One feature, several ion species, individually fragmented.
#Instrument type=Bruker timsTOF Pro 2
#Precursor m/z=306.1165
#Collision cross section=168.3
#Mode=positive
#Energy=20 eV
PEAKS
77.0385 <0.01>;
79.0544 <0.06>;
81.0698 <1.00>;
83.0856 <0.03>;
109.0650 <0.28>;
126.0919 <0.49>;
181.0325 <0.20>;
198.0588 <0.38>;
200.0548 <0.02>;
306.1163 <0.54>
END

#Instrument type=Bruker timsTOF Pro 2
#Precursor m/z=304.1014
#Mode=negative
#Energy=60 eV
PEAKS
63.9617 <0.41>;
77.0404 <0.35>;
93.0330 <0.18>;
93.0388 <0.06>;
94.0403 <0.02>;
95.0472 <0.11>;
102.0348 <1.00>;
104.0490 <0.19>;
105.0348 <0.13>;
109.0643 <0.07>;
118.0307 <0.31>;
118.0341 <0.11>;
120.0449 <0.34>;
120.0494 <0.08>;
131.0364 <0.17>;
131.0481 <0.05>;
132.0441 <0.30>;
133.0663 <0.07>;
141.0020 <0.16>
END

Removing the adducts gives 305.1092 from 306.1165 as [M+H]+; 305.1087 from 304.1014 as [M-H]-.
{"formula": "C16H19NO3S", "fragments": "from the [M+H]+ precursor, 198.0588 C9H12NO2S+; 181.0325 C9H9O2S+; 126.0919 C7H12NO+; 109.0650 C7H9O+; 81.0698 C6H9+", "smiles": "O=C(NC1CCS(=O)(=O)c2ccccc21)C1CC=CCC1"}
